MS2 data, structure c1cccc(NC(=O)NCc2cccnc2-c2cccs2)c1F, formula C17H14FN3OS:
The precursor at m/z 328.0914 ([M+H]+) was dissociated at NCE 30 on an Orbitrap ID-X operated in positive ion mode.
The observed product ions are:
Mass	Int.
174.037	1.00
217.043	0.38
328.091	0.32
162.037	0.06
191.063	0.04
